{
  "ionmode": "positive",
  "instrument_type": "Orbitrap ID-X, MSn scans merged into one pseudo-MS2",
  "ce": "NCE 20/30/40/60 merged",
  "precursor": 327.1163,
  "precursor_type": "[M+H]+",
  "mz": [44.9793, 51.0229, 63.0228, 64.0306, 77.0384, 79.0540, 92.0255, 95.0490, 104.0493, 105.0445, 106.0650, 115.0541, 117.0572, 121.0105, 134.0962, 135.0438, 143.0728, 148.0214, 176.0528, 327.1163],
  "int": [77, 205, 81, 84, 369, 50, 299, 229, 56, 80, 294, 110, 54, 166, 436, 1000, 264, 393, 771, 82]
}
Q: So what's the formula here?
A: C18H18N2O2S
Q: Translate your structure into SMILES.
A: COc1ccccc1C(=O)NC(=S)N1CCCc2ccccc21
